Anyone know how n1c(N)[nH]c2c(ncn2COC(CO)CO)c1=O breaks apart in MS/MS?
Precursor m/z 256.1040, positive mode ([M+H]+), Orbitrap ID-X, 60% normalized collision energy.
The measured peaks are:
above 30% of base peak: [152.057 [C5H6N5O+] 153.041]
5-30%: [45.033 [C2H5O+] 57.033 [C3H5O+] 110.035 128.045 135.030 [C5H3N4O+]]
below 5%: [109.051 [C4H5N4+]]
